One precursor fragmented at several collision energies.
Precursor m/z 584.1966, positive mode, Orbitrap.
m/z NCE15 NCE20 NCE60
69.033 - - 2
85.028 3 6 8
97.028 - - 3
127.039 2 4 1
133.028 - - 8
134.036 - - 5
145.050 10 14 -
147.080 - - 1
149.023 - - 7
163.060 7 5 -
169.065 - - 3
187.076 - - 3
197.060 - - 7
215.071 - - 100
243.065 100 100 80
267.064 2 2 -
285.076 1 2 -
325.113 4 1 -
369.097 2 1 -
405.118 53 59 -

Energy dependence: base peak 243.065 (C14H11O4+) at low CE -> 215.071 (C13H11O3+) at high CE.
- How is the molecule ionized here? [M+NH4]+
- Identify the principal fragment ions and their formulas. 405.118 C20H21O9+; 243.065 C14H11O4+; 215.071 C13H11O3+; 145.050 C6H9O4+
- Candidate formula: C26H30O14
- Enter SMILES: OCC1OC(Oc2cc(O)cc(-c3cc4ccc(OC5OC(CO)C(O)C(O)C5O)cc4o3)c2)C(O)C(O)C1O
- What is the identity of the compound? Mulberroside F
